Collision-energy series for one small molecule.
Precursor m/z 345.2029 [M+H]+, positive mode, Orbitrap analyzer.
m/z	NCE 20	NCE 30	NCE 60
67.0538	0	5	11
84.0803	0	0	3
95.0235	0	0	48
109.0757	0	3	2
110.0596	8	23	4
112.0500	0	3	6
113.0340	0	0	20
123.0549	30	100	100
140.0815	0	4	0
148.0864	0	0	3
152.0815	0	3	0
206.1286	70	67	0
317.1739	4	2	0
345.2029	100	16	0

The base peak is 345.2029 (C17H25N6O2+) when the collision energy is low and 123.0549 (C6H7N2O+) when it is high.
Fragments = 206.1286 C11H16N3O+, 123.0549 C6H7N2O+, 110.0596 C6H8NO+, 95.0235 C4H3N2O+, 67.0538 C5H7+
Formula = C17H24N6O2
Smiles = CCOc1nccnc1NC1CCN(C(=O)c2ccnn2CC)CC1
Name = 3-ETHOXY-N-[1-(1-ETHYL-1H-PYRAZOLE-5-CARBONYL)PIPERIDIN-4-YL]PYRAZIN-2-AMINE
